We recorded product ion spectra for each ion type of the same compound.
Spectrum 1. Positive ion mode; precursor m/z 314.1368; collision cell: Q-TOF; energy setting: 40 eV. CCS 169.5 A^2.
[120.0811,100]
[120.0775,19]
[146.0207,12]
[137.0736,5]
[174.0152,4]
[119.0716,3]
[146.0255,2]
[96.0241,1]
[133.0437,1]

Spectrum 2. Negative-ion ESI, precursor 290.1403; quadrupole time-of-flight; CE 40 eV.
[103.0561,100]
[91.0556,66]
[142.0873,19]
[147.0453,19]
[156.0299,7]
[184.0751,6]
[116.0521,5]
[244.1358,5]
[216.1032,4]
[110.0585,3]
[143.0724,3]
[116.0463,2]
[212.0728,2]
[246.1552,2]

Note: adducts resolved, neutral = 291.1476 from 314.1368 as [M+Na]+, 291.1476 from 290.1403 as [M-H]-.
Question: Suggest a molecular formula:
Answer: C16H21NO4
Question: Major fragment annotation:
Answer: from the [M+Na]+ precursor, 174.0152 C7H5NNaO3+; 146.0207 C6H5NNaO2+; 120.0811 C8H10N+; 120.0775 C6H11NNa+
Question: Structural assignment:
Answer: COCC1(C(=O)NC(Cc2ccccc2)C(=O)O)CCC1
Question: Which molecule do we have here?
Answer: 2-{[1-(methoxymethyl)cyclobutyl]formamido}-3-phenylpropanoic acid
